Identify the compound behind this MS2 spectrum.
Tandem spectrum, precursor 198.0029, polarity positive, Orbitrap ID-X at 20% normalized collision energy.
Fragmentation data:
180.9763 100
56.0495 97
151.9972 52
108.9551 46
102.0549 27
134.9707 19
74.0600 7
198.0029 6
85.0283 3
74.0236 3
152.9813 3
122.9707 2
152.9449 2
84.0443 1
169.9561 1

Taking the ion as [M+H]+, the neutral mass is 198.0029 - 1.0073 = 196.9956 Da.
The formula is C5H11NO2Se (+0.6 ppm, RDBE 1).
Assigned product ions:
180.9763 C5H9O2Se+, loss of ammonia (H3N)
151.9972 C4H10NSe+, loss of formic acid (or H2O + CO) (CH2O2)
108.9551 C2H5Se+, loss of C3H7NO2
102.0549 C4H8NO2+, loss of CH4Se
56.0495 C3H6N+, loss of C2H6O2Se
Class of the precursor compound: Amino acids, peptides, and analogues
From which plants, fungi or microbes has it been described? Homo sapiens, Allium sativum
The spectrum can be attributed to L-selenomethionine, C5H11NO2Se, C[Se]CCC(N)C(=O)O.
